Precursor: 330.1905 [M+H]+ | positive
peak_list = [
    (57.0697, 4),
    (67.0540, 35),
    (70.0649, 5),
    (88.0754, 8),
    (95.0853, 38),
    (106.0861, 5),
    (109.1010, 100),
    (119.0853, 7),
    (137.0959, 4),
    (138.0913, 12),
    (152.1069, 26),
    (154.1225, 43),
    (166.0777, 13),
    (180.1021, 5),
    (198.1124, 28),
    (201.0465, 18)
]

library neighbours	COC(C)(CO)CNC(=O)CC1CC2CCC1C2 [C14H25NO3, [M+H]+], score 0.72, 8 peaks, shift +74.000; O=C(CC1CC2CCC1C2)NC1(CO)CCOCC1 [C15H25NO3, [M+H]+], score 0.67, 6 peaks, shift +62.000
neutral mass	329.1838
candidate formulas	C16H27NO6 (-1.9 ppm), C17H28FNO2S (+2.3 ppm), C12H24ClN9 (-3.3 ppm), C9H27N7O4S (-3.9 ppm), C14H27ClF3N3 (-4.1 ppm); 14 CHNOPSFCl formulas within 5 ppm
formula	C16H27NO6
precursor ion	C16H28NO6+
instrument	Orbitrap ID-X
collision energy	45% (normalized)
